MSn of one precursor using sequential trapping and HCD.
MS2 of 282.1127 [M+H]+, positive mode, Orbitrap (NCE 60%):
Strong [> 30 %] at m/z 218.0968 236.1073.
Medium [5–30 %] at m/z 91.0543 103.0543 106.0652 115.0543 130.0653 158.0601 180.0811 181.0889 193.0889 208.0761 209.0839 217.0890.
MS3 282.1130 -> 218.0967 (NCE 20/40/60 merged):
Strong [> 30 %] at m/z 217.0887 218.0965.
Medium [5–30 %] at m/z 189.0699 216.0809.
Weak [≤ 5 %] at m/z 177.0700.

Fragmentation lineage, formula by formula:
C17H16NO3+ -(CH4O3)-> C16H12N+
Which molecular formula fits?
C17H15NO3
Chemotaxonomic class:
Phenylpropanoic acids
Top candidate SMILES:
CC(C(=O)O)c1ccc(N2Cc3ccccc3C2=O)cc1
What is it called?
indoprofen
